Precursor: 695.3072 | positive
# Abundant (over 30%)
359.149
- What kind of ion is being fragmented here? [2M+Na]+
- Elemental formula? C19H20N4O2
- Instrument: Bruker timsTOF Pro 2
- Collision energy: 60 eV
- Collision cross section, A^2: 260.1
